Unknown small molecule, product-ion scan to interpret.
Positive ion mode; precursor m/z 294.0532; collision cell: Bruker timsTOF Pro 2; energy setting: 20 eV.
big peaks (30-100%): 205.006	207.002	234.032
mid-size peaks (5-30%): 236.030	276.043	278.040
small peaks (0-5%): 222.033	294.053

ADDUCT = [M+H]+
FORMULA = C14H12ClNO4
SMILES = c1(C(=O)NCCC(=O)O)ccc(-c2ccccc2Cl)o1
